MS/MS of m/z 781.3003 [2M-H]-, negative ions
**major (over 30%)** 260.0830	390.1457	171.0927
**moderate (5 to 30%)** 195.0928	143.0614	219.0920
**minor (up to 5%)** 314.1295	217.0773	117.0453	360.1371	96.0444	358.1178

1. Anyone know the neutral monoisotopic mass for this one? 391.1532
2. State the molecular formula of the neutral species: C22H21N3O4
3. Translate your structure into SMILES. COc1ccccc1-c1nn(-c2ccccc2)cc1C(=O)N1CCC(C(=O)O)C1
4. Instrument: Bruker timsTOF Pro 2
5. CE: 60 eV
6. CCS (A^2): 271.0
